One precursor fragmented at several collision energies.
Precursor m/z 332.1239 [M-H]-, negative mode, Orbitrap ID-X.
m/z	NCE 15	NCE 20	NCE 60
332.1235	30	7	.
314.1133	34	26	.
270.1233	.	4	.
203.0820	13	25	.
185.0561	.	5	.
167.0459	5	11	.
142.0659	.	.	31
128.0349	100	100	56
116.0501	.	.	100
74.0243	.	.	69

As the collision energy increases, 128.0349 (C5H6NO3-) gives way to 116.0501 (C8H6N-) as the dominant ion.
{"fragments": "314.1133 C16H16N3O4-; 203.0820 C11H11N2O2-; 167.0459 C7H7N2O3-; 142.0659 C10H8N-; 128.0349 C5H6NO3-; 116.0501 C8H6N-; 74.0243 C2H4NO2-", "formula": "C16H19N3O5", "smiles": "NC(CCC(=O)NC(Cc1c[nH]c2ccccc12)C(=O)O)C(=O)O", "name": "Bestim"}
